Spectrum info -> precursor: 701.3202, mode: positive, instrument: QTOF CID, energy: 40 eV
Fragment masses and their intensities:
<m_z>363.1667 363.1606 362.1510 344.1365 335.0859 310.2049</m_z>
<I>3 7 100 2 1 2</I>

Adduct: [2M+Na]+
Neutral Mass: 339.1646
Formula: C18H23F2NO3
Precursor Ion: C36H46F4N2NaO6+
